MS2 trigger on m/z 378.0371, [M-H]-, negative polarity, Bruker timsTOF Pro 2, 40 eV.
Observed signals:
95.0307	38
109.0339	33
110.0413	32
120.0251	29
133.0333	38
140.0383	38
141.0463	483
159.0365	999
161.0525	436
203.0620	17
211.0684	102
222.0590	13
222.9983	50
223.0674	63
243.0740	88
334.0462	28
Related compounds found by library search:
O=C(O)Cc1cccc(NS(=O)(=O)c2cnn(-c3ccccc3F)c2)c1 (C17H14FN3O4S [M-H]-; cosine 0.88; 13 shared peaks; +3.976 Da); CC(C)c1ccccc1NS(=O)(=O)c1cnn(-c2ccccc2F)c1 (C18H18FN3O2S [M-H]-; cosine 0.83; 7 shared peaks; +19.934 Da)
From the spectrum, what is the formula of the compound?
C16H11F2N3O4S
Connectivity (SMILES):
O=C(O)c1cc(F)ccc1NS(=O)(=O)c1cnn(-c2ccccc2F)c1
